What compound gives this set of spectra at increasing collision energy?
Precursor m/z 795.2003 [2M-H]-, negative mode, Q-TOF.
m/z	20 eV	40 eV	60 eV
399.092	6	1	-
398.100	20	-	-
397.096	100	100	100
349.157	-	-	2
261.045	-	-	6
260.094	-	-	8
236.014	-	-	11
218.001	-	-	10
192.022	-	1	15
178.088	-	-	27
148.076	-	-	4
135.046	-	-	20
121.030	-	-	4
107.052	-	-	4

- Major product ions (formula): 397.096 C21H18ClN2O4-, 218.001 C11H5ClNO2-, 192.022 C10H7ClNO-, 178.088 C10H12NO2-, 135.046 C8H7O2-
- Formula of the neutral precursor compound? C21H19ClN2O4
- Canonical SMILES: O=C(Cc1coc(-c2ccc(Cl)cc2)n1)N1CCOC(c2cccc(O)c2)C1
